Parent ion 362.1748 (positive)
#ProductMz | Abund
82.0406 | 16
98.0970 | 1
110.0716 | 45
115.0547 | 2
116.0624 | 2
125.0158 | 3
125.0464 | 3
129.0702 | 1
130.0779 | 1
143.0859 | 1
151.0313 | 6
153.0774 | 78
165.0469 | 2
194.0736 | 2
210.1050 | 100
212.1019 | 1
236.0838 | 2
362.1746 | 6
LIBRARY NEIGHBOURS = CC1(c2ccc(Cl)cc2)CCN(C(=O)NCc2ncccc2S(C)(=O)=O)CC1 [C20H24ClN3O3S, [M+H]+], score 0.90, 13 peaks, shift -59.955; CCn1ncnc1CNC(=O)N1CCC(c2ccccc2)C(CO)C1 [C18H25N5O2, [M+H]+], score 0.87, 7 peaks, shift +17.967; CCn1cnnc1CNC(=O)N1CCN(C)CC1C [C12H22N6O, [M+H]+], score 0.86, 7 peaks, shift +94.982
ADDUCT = [M+H]+
FORMULA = C18H24ClN5O
DIAGNOSTIC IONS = 125.0158 = chlorobenzyl
RDBE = 9
SMILES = CCn1ncnc1CNC(=O)N1CCC(C)(c2cccc(Cl)c2)CC1
INSTRUMENT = Bruker timsTOF Pro 2
COLLISION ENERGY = 20/40/60 eV combined
CCS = 186.1
